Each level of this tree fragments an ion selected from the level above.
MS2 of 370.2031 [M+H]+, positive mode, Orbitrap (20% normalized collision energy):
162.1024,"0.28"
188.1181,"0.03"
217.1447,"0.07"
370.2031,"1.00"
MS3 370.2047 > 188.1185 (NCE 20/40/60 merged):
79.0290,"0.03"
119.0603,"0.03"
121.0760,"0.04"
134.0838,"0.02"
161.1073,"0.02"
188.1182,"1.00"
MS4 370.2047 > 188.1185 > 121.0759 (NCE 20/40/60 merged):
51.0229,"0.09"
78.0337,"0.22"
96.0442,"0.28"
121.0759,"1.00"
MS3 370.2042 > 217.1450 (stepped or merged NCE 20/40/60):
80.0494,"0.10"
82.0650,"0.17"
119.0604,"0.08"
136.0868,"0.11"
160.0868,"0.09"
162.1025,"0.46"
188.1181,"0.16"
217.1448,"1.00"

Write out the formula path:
C20H25FN5O+ -(C9H11FN2O)-> C11H14N3+ -(C4H5N)-> C7H9N2+
C20H25FN5O+ -(C8H8FNO)-> C12H17N4+
formula: C20H24FN5O
smiles: N1(CC(=O)NCc2ccc(F)cc2)CCN(c2ccc(C3CC3)nn2)CC1
